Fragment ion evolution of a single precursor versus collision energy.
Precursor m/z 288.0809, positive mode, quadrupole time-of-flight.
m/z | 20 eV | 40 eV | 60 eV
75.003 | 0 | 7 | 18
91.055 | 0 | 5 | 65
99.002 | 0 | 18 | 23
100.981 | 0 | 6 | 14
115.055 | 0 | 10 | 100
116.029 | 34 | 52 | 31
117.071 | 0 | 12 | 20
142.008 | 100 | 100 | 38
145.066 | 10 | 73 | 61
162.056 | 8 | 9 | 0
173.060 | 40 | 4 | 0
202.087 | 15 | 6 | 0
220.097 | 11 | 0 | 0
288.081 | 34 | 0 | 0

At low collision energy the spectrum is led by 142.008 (C4H4N3OS+); at high energy, 115.055 (C9H7+) takes over.
1. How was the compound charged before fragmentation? [M+H]+
2. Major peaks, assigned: 173.060 C11H9O2+; 145.066 C10H9O+; 142.008 C4H4N3OS+; 117.071 C9H9+; 116.029 C3H6N3S+; 115.055 C9H7+; 99.002 C3H3N2S+; 91.055 C7H7+
3. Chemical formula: C14H13N3O2S
4. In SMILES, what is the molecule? Cc1ccc2occ(CC(=O)Nc3nnc(C)s3)c2c1
5. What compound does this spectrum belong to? N-(5-methyl-1,3,4-thiadiazol-2-yl)-2-(5-methyl-1-benzofuran-3-yl)acetamide
